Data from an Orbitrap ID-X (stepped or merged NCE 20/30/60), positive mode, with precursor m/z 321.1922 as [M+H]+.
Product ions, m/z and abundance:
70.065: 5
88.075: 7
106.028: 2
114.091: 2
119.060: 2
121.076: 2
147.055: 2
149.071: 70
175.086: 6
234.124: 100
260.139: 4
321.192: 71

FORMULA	C16H24N4O3
SMILES	O=C(c1ccc(N2CCN(CCO)CC2)nc1)N1CCOCC1
